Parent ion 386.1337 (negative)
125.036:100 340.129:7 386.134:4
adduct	[M+HCOO]-
formula	C16H18F3N3O2
fragments	340.129 C16H17F3N3O2-; 125.036 C5H5N2O2-
neutral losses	CH2O2 (formic acid from the adduct) to 340.129
smiles	NC(=O)NC1(C(=O)N(Cc2ccc(C(F)(F)F)cc2)C2CC2)CC1
instrument	Bruker timsTOF Pro 2
collision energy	stepped 20/40/60 eV
ccs	185.3
